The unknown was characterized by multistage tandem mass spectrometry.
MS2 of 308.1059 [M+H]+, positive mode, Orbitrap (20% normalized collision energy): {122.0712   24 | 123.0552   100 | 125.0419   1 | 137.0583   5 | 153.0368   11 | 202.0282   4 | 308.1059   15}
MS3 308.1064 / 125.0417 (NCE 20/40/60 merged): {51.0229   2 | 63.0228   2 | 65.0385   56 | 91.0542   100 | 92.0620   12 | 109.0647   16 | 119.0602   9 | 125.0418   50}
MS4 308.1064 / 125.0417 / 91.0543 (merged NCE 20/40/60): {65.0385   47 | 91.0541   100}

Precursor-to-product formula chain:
C14H18N3O3S+, minus C7H9N3O3 gives C7H9S+, minus H2S gives C7H7+
Elemental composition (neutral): C14H17N3O3S
In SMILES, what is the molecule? Cc1ccc(C)c(S(=O)(=O)NCCn2ncccc2=O)c1
